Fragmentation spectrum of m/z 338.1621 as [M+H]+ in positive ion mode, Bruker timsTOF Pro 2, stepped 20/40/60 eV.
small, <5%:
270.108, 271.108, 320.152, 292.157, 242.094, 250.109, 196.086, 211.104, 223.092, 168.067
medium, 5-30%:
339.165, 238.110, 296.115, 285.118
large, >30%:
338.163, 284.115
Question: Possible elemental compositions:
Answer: C12H25Cl2N7 (-0.1 ppm), C18H19N5O2 (+2.8 ppm), C14H24FNO7 (+3.4 ppm), C12H21F2N5O4 (-4.0 ppm), C12H24ClN5O4 (+9.3 ppm); 36 CHNOPSFCl formulas within 10 ppm
Question: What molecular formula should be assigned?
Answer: C18H19N5O2
Question: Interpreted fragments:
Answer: 320.152 C18H18N5O+, 296.115 C15H14N5O2+, 292.157 C17H18N5+, 284.115 C14H14N5O2+, 238.110 C13H12N5+
Question: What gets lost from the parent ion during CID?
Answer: H2O (water) to 320.152, CH2O2 (formic acid (or H2O + CO)) to 292.157
Question: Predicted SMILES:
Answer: C(=O)(O)c1cc(C=Cc2ccnn2CC2CC2)nc2c1c(C)nn2C
